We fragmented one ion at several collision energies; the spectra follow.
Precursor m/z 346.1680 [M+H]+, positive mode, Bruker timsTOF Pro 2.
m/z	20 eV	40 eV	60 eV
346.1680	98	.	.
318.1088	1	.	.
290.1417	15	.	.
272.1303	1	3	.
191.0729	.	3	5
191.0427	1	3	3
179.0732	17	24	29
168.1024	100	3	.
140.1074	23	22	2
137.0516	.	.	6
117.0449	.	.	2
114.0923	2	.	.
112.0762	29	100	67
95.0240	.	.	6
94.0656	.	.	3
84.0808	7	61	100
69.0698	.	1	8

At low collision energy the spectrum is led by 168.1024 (C9H14NO2+); at high energy, 84.0808 (C5H10N+) takes over.
fragments: 290.1417 C14H17FN5O+, 179.0732 C8H8FN4+, 168.1024 C9H14NO2+, 140.1074 C8H14NO+, 112.0762 C6H10NO+, 84.0808 C5H10N+
formula: C17H20FN5O2
smiles: CCC(=O)N1CCCC(C(=O)Nc2nc(-c3ccccc3F)n[nH]2)C1
